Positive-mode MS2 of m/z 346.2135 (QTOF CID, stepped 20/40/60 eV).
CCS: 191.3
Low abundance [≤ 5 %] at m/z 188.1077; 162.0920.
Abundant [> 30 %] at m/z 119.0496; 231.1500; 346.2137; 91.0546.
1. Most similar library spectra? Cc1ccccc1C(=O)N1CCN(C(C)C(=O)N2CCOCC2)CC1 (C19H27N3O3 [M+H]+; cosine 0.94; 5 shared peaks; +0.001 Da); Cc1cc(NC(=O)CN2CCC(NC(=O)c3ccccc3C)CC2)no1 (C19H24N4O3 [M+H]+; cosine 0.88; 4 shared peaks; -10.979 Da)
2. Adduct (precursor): [M+H]+
3. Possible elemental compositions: C17H32NO4P (-1.9 ppm), C18H32ClNO3 (-2.5 ppm), C19H27N3O3 (+2.8 ppm), C16H31ClF3NO (+4.6 ppm), C15H31F3NO2P (+5.1 ppm); 27 CHNOPSFCl formulas within 10 ppm
4. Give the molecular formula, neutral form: C19H27N3O3
5. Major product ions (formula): 231.1500 C14H19N2O+, 119.0496 C8H7O+, 91.0546 C7H7+
6. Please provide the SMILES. Cc1ccc(C(=O)N2CCN(C(C)C(=O)N3CCOCC3)CC2)cc1
